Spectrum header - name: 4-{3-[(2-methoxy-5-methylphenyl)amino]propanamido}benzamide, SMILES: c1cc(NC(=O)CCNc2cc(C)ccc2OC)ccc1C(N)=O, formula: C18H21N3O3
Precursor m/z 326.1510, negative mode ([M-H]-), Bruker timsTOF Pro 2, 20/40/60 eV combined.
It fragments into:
    (92.051,24)
    (117.046,10)
    (135.057,100)
    (326.152,33)
Collision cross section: 186.0
